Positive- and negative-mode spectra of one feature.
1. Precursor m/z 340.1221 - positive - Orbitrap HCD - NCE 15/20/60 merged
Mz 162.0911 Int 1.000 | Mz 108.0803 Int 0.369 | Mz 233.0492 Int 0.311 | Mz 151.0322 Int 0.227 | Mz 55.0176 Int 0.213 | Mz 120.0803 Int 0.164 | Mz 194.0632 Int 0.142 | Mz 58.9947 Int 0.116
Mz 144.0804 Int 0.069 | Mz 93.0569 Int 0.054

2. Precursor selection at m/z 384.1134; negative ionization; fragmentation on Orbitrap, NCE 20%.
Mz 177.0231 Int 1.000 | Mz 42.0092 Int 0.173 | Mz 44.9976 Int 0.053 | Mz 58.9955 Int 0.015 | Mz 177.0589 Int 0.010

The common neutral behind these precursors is 339.1148 from 340.1221 as [M+H]+; 339.1152 from 384.1134 as [M+HCOO]-.
- Write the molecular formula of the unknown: C17H17N5OS
- Annotate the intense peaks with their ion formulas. from the [M+H]+ precursor, 233.0492 C10H9N4OS+, 162.0911 C10H12NO+, 120.0803 C8H10N+, 108.0803 C7H10N+, 55.0176 C3H3O+
- Can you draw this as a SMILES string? Cc1cccc(NC(=O)CCSc2nnnn2-c2ccccc2)c1
